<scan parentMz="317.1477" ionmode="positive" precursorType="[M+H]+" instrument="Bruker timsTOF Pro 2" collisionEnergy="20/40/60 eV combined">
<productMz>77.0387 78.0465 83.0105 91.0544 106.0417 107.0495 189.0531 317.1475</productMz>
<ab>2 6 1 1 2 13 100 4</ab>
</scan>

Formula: C15H19F3N2O2
Smiles: N(Cc1ccc(OCC(F)(F)F)cc1)C1CCCCNC1=O
Name: 3-({[4-(2,2,2-trifluoroethoxy)phenyl]methyl}amino)azepan-2-one
